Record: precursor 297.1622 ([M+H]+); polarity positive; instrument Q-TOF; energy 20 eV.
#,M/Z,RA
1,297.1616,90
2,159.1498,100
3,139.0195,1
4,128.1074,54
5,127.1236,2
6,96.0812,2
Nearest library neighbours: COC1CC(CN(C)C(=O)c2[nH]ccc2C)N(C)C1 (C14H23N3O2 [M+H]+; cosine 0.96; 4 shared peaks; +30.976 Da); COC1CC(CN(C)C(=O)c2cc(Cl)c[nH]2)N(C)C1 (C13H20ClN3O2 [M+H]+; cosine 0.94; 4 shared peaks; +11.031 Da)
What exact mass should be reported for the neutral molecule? 296.1536
Possible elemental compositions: C16H25O3P (+2.7 ppm), C15H21FN2O3 (+4.4 ppm), C15H21F5 (-4.8 ppm); 25 CHNOPSFCl formulas within 10 ppm
Which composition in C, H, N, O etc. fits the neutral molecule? C15H21FN2O3
Q: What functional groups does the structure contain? amide; phenol; methoxy; tertiary amine; benzene ring; pyrrolidine; aryl fluoride
Annotated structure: c1cc(C(=O)N(C)CC2CC(OC)CN2C)c(O)cc1F
